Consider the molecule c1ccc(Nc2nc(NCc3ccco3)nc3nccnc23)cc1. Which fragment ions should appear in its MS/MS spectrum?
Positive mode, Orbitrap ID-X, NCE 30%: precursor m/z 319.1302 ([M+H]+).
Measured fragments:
81.0333 100
239.1040 9
251.1038 76
276.1113 4
291.1349 5
319.1297 46
